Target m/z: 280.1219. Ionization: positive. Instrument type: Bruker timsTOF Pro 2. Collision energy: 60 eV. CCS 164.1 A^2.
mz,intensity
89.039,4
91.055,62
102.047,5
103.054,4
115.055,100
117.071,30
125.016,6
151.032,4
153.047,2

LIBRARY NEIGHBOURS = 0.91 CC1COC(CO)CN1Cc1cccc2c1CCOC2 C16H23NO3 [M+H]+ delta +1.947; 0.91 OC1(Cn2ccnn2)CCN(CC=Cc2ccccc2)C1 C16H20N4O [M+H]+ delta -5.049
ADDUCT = [M+H]+
NEUTRAL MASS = 279.1138
FORMULA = C14H18ClN3O
FRAGMENTS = 117.071 C9H9+, 115.055 C9H7+, 91.055 C7H7+
SMILES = CCCc1nnc(NCc2c(Cl)cccc2CC)o1
